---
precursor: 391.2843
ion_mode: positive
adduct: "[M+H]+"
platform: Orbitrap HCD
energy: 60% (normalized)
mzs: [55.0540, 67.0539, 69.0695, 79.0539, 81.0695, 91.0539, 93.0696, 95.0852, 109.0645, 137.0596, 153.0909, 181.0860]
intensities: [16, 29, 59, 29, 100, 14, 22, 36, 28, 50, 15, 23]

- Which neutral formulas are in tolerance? C24H38O4 (0.0 ppm), C21H39FO5 (-2.9 ppm), C17H35FN6O3 (+4.0 ppm); 11 CHNOPSFCl formulas within 5 ppm
- What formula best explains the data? C24H38O4
- Formula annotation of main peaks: 137.0596 C8H9O2+, 95.0852 C7H11+, 81.0695 C6H9+, 79.0539 C6H7+, 69.0695 C5H9+
- Compound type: Prenol lipids
- Where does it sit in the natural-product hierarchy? Terpenoids > Meroterpenoids
- Structural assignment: COC1=C(OC)C(O)C(CC=C(C)CCC=C(C)CCC=C(C)C)C(C)C1=O
- Proper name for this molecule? antroquinonol
- What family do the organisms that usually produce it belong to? Polyporaceae
